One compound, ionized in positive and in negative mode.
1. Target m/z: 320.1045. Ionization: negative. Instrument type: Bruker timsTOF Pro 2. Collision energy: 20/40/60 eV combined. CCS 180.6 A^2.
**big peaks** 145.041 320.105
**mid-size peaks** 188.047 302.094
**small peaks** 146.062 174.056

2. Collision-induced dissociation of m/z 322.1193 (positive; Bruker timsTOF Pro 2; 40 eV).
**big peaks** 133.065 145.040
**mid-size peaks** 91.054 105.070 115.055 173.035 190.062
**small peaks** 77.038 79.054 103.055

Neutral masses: 321.1118 from 320.1045 as [M-H]-; 321.1120 from 322.1193 as [M+H]+.
Q: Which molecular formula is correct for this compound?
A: C18H15N3O3
Q: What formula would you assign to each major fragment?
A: from the [M-H]- precursor, 302.094 C18H12N3O2-, 188.047 C9H6N3O2-, 174.056 C10H8NO2-, 145.041 C8H5N2O-
Q: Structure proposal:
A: O=C(NC1c2ccccc2CC1O)c1nc2ccccc2c(=O)[nH]1
